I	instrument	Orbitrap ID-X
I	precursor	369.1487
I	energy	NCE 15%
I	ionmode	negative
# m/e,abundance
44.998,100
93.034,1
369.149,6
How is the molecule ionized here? [M+HCOO]-. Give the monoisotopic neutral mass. 324.1508. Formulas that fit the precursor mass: C16H24N2O3S (-0.8 ppm), C14H26FO5P (+1.0 ppm), C9H21FN8O2S (+3.9 ppm), C13H25FN2O4S (-4.3 ppm), C16H27ClF2S (+4.6 ppm); 20 CHNOPSFCl formulas within 5 ppm. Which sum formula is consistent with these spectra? C16H24N2O3S. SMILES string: COC1(CNC(=O)NCCOc2ccccc2)CCSCC1.
